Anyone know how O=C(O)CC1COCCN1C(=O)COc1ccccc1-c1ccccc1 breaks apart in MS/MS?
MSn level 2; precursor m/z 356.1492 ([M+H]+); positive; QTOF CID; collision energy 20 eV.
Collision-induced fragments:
strong (>30%): 296.129 356.149
medium (5-30%): 86.061 146.082 155.086 158.082 168.066 183.081 254.118 338.139
weak (<5%): 268.134
